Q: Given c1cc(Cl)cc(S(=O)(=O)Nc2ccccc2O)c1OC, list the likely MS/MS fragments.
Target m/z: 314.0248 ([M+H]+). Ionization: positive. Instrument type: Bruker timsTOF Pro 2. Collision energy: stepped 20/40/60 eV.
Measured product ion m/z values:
big peaks, 30-100%: 109.0526
mid-size peaks, 5-30%: 108.0447 80.0500
